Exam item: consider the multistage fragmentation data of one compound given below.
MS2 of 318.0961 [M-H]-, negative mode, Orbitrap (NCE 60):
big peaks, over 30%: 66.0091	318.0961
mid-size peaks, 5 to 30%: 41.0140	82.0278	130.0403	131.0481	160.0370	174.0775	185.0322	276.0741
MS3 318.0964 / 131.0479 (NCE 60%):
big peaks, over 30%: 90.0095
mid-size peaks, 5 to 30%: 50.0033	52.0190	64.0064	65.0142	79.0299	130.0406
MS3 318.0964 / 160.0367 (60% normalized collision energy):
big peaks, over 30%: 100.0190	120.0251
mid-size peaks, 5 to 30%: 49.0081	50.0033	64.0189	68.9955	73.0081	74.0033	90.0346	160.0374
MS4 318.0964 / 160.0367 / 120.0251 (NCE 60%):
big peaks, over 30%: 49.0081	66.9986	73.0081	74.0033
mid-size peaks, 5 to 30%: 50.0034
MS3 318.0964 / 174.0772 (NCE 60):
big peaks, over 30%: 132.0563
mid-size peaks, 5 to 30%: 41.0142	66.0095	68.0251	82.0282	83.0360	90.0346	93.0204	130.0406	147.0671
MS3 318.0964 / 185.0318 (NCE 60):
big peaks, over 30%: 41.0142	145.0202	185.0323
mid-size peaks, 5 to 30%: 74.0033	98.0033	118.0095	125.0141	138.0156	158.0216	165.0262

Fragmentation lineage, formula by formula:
C15H11F3N5-, minus C8H6F3N2 gives C7H5N3-
C15H11F3N5-, minus C8H6N4 gives C7H5F3N-, minus F2H2 gives C7H3FN-
C15H11F3N5-, minus C7H3F3 gives C8H8N5-
1. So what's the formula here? C15H12F3N5
2. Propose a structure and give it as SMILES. FC(F)(F)c1cccc(Nc2c3c(nc4ncnn24)CCC3)c1
